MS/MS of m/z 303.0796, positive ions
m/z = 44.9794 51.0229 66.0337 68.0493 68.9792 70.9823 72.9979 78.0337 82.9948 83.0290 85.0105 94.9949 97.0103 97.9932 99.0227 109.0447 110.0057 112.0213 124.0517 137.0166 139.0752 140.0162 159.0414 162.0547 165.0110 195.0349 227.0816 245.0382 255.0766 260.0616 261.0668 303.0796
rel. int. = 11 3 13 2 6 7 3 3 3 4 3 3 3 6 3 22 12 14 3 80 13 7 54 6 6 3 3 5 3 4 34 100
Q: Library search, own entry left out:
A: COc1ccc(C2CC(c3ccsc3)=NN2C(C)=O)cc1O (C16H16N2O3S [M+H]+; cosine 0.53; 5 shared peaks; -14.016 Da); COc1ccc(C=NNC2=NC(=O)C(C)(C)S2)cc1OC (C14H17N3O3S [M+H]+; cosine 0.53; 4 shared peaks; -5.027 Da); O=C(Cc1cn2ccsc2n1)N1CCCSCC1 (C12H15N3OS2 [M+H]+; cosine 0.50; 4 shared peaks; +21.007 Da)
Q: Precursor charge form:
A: [M+H]+
Q: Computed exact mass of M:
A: 302.0725
Q: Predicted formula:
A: C15H14N2O3S
Q: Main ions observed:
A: 260.0616 C13H12N2O2S+; 245.0382 C12H9N2O2S+; 165.0110 C7H5N2OS+; 139.0752 C8H11O2+; 137.0166 C6H5N2S+; 97.9932 C3H2N2S+; 68.9792 C3HS+
Q: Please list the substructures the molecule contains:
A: methoxy, aniline nitrogen, benzene ring, furan, thiazole
Q: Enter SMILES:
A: COc1ccc(Nc2nc(-c3ccoc3)cs2)c(OC)c1
Q: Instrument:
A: Orbitrap ID-X, MSn scans merged into one pseudo-MS2
Q: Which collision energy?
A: merged NCE 20/30/40/45/60
